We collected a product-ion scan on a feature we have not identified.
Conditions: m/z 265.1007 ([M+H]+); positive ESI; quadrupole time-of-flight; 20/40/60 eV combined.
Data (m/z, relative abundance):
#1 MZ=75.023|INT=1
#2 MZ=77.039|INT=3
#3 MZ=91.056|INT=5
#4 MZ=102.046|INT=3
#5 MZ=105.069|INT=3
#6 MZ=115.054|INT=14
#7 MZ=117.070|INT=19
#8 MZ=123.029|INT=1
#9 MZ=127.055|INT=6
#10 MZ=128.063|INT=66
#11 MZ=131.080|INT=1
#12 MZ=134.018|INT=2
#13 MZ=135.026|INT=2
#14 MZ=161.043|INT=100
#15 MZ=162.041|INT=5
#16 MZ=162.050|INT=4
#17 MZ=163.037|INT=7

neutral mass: 264.0932
formula: C13H16N2O2S
rdbe: 7
groups: alcohol; urea; benzene ring; thiophene
smiles: CC(NC(=O)NCCO)c1csc2ccccc12
